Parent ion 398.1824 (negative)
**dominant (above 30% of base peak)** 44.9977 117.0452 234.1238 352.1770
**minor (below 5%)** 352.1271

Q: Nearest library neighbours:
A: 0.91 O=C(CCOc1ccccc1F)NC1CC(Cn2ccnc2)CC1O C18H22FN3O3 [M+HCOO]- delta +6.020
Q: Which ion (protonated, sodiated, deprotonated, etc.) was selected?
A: [M+HCOO]-
Q: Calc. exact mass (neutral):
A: 353.1852
Q: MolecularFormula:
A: C19H23N5O2
Q: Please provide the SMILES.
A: O=C(CCn1ccc2cccnc21)NC1CC(Cn2cccn2)CC1O
Q: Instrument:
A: Orbitrap ID-X
Q: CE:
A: NCE 20%
